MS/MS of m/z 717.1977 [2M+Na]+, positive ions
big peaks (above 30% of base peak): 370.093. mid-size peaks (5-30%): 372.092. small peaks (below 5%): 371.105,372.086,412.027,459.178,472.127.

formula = C17H18ClN3O3
instrument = Bruker timsTOF Pro 2
collision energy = 20/40/60 eV combined
ccs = 260.6
